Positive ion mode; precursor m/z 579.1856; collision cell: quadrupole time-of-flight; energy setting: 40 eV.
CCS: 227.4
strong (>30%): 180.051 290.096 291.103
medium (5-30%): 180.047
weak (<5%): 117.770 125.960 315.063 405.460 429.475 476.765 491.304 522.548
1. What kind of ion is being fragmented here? [2M+H]+
2. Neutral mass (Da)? 289.0885
3. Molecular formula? C14H15N3O2S
4. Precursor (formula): C28H31N6O4S2+
5. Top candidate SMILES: O=C(c1ccsc1)N1CCCC1c1noc(C2CC2)n1
